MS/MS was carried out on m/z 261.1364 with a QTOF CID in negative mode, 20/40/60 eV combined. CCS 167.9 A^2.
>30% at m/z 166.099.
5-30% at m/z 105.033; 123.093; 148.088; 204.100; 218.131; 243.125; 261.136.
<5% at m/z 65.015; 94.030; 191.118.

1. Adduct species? [M-H]-
2. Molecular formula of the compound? C13H18N4O2
3. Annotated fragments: 243.125 C13H15N4O-, 218.131 C12H16N3O-, 166.099 C8H12N3O-, 148.088 C8H10N3-, 123.093 C7H11N2-, 65.015 C3HN2-
4. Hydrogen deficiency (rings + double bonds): 7
5. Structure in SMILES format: C(=O)(NC(CC#C)C(N)=O)c1cc(CC(C)C)n[nH]1
6. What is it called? 2-{[3-(2-methylpropyl)-1H-pyrazol-5-yl]formamido}pent-4-ynamide
